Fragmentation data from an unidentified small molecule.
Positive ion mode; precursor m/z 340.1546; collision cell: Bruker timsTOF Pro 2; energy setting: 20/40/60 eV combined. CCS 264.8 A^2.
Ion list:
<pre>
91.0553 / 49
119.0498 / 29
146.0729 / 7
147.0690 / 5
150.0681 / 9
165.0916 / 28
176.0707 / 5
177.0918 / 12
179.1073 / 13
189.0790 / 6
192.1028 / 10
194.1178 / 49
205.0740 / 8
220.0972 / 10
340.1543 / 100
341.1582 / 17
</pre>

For [M+H]+ the neutral molecule weighs 340.1546 - 1.0073 = 339.1473.
Candidates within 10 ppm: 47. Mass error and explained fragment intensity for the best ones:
C20H21NO4 +0.8 ppm, 93%
C13H21N7O2S -1.2 ppm, 93%
C17H22FNO5 -2.6 ppm, 93%
C15H22ClN5O2 +3.3 ppm, 93%
C14H22N5O3P +3.8 ppm, 93%
Coverage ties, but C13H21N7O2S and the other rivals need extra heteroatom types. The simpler C20H21NO4 is right (+0.8 ppm; RDBE 11).
Fragment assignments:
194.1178 C11H16NO2+, loss of C9H6O2
179.1073 C11H15O2+, loss of C9H7NO2
165.0916 C10H13O2+, loss of C10H9NO2
119.0498 C8H7O+, loss of C12H15NO3
91.0553 C7H7+, loss of C13H15NO4; benzyl/tropylium
Q: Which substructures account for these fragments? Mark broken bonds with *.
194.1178 *N1CCc2cc(OC)c(OC)cc2C1
179.1073 *CCc1cc(OC)c(OC)cc1C*
119.0498 *C1Cc2ccccc2O1
91.0553 *Cc1ccccc1*
Result: 2-(2,3-dihydro-1-benzofuran-2-carbonyl)-6,7-dimethoxy-1,2,3,4-tetrahydroisoquinoline | C20H21NO4 | c1(OC)cc2c(cc1OC)CN(C(=O)C1Cc3ccccc3O1)CC2
